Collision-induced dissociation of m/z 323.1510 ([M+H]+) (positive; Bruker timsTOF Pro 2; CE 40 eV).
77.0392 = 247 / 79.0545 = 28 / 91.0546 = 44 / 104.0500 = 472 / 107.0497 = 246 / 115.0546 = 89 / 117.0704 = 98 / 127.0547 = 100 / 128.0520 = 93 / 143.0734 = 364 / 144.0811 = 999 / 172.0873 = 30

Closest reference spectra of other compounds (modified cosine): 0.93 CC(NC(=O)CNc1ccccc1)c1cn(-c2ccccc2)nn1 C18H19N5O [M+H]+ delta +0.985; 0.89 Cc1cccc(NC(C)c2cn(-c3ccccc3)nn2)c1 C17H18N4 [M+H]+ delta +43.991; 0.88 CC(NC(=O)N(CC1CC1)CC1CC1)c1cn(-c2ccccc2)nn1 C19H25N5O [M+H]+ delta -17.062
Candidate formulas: C18H18N4O2 (+2.3 ppm), C12H20F2N4O4 (-4.8 ppm), C13H19ClN8 (+5.0 ppm); 39 CHNOPSFCl formulas within 10 ppm
Which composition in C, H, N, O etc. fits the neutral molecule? C18H18N4O2
Elemental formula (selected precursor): C18H19N4O2+
Major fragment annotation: 144.0811 C10H10N+; 143.0734 C10H9N+; 104.0500 C7H6N+
Functional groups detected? amide; phenol; benzene ring
Putative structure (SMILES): CC(NC(=O)Cc1ccccc1O)c1cn(-c2ccccc2)nn1
